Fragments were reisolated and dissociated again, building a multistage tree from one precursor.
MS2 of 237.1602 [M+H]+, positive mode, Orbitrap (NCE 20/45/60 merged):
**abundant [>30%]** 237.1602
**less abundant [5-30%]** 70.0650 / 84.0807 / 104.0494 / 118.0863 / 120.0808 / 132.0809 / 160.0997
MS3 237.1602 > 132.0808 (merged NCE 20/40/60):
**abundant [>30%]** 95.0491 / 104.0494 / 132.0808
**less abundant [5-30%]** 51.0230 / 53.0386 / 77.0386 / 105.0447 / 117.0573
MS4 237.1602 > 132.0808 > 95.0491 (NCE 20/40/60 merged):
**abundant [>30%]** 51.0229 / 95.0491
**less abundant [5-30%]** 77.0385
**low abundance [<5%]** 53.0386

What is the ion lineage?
C13H21N2O2+ -(C4H11NO2)-> C9H10N+
Formula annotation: C13H20N2O2. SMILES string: C1CN(CC(O)CO)CCN1c1ccccc1.
